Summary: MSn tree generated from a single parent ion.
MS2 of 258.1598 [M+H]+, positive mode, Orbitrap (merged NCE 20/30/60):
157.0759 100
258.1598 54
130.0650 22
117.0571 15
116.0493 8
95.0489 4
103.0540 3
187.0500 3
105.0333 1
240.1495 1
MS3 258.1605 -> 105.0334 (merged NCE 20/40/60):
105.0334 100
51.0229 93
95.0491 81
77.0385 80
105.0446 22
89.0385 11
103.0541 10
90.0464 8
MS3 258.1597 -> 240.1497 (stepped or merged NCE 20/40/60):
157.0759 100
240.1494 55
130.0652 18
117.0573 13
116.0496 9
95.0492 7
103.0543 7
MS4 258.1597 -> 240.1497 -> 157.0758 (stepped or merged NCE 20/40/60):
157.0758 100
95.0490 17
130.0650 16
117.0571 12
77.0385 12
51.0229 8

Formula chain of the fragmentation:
C15H20N3O+ -(H2O)-> C15H18N3+ -(C5H9N)-> C10H9N2+
Neutral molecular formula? C15H19N3O
Top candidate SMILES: OC1CCN(Cc2ccn(-c3ccccc3)n2)CC1
